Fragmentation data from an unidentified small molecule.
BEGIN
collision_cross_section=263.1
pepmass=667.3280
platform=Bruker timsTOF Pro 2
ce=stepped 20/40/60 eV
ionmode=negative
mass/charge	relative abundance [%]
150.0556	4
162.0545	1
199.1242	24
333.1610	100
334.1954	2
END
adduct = [2M-H]-
fragments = 333.1610 C21H21N2O2-, 199.1242 C13H15N2-, 150.0556 C8H8NO2-
formula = C21H22N2O2
rdbe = 12
smiles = Cc1ccc(C(=O)N2CCC(c3cc4ccccc4[nH]3)CC2)c(O)c1
